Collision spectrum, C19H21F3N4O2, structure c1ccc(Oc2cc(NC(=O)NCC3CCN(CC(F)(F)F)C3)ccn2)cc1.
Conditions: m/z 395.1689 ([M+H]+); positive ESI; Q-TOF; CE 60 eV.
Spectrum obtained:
213.0666 100
137.0356 24
119.0248 18
187.0876 14
166.0847 12
185.0718 10
77.0392 8
93.0453 5
104.0500 4
164.0689 4
167.0612 4
143.0739 3
142.0661 3
115.0547 2
91.0298 2
138.0534 2
140.0502 2
